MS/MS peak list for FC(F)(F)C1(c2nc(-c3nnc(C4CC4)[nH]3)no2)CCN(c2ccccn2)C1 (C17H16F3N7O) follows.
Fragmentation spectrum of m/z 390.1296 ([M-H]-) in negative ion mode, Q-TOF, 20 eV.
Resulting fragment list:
Mz 149.046 Int 2 / Mz 244.064 Int 9 / Mz 264.070 Int 30 / Mz 284.076 Int 53 / Mz 390.129 Int 100
